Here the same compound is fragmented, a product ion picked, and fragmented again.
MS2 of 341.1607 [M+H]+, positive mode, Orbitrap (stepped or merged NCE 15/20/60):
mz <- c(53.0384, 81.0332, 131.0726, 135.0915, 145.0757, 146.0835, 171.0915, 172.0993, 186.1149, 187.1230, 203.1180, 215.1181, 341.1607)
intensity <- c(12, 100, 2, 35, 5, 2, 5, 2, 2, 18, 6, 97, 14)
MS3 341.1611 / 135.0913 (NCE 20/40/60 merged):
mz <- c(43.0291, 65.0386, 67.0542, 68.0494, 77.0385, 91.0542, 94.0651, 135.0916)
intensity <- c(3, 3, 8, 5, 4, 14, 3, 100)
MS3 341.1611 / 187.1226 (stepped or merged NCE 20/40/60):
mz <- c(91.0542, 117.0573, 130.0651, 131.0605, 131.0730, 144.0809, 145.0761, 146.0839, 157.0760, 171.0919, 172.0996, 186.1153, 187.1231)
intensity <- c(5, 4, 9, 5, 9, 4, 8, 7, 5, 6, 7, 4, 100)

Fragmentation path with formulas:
C18H21N4O3+, minus C10H10N2O3 gives C8H11N2+
1. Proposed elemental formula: C18H20N4O3
2. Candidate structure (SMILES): c1coc(CN(Cc2cc(C3CC3)n(C)n2)C(=O)c2cc(C)on2)c1
